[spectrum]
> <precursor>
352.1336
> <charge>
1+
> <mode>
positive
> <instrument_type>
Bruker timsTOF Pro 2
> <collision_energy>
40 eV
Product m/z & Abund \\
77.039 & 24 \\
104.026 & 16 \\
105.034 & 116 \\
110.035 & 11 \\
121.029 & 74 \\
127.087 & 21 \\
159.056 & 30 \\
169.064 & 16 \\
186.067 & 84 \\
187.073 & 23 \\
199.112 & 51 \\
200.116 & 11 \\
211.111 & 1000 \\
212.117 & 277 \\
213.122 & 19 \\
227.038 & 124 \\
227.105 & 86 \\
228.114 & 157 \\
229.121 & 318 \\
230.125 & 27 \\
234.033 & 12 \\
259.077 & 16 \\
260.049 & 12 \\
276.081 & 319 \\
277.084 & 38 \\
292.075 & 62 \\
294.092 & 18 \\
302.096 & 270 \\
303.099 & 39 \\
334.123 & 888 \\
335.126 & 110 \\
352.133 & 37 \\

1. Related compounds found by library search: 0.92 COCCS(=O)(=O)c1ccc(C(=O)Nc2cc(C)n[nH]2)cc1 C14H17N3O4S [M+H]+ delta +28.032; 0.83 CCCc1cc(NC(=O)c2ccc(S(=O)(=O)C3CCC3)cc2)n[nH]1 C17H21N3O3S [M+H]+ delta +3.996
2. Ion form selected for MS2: [M+H]+
3. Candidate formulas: C17H17N7S (-0.8 ppm), C12H24ClF2NO6 (+0.9 ppm), C16H21N3O4S (+3.0 ppm); 75 CHNOPSFCl formulas within 10 ppm
4. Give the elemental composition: C16H21N3O4S
5. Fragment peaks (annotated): 334.123 C16H20N3O3S+; 302.096 C15H16N3O2S+; 276.081 C13H14N3O2S+
6. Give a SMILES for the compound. COCCS(=O)(=O)c1ccc(C(=O)Nc2cc(C(C)C)n[nH]2)cc1
